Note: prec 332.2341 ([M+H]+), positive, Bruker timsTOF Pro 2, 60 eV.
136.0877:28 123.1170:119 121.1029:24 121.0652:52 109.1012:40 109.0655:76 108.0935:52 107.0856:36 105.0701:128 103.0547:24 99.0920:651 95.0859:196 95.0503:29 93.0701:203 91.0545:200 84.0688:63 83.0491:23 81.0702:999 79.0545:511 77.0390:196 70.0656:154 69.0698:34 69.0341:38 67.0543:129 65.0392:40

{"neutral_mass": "331.2260", "formula": "C19H29N3O2", "fragments": "99.0920 C5H11N2+, 93.0701 C7H9+, 91.0545 C7H7+, 81.0702 C6H9+, 79.0545 C6H7+", "smiles": "CC(C)=CC1C(C(=O)N2CCN(Cc3cc(C)on3)CC2)C1(C)C"}
